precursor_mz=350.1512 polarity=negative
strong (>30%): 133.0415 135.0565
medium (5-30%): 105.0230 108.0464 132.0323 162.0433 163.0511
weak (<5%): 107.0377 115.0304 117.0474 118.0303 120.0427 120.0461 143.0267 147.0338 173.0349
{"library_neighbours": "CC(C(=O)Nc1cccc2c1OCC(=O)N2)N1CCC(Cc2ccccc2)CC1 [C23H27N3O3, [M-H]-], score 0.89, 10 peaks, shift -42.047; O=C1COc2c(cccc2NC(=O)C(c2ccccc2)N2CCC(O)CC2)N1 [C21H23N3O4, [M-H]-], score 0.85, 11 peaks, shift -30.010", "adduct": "[M-H]-", "candidate_formulas": "C20H21N3O3 (+0.5 ppm), C19H26ClNO3 (-4.7 ppm), C13H26FN5OS2 (+6.3 ppm), C16H27ClFNO4 (-7.9 ppm), C16H25N5S2 (+9.5 ppm); 53 CHNOPSFCl formulas within 10 ppm", "formula": "C20H21N3O3", "fragments": "135.0565 C7H7N2O-, 133.0415 C7H5N2O-, 132.0323 C7H4N2O-", "smiles": "CC(C(=O)Nc1cccc2c1OCC(=O)N2)N1CCc2ccccc2C1", "instrument": "Bruker timsTOF Pro 2", "collision_energy": "60 eV", "ccs": "191.4"}
